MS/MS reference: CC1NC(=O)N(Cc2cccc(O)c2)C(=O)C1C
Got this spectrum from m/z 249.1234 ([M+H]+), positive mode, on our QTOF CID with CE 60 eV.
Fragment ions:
77.040 999 | 107.050 571 | 79.055 238 | 78.048 23
